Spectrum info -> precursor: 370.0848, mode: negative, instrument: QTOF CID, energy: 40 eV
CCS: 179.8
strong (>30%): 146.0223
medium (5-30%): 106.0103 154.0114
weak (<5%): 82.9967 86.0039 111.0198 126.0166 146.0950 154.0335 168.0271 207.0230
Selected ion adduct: [M-H]-. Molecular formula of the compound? C16H16F3N3O2S. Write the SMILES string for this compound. CN(CC(=O)NCc1cccs1)CC(=O)Nc1ccc(F)c(F)c1F. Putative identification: 2-[methyl({[(2,3,4-trifluorophenyl)carbamoyl]methyl})amino]-N-[(thiophen-2-yl)methyl]acetamide.
